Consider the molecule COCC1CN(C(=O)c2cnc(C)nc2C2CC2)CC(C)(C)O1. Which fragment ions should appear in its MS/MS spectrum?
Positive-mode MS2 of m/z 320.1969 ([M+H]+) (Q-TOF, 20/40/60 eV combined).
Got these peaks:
77.0390 | 0.045 = C6H5+
92.0499 | 0.062 = C6H6N+
94.0656 | 0.064 = C6H8N+
122.0604 | 0.085 = C7H8NO+
133.0764 | 0.075 = C8H9N2+
161.0712 | 0.257 = C9H9N2O+
163.0867 | 0.168 = C9H11N2O+
320.1981 | 1.000 = C17H26N3O3+
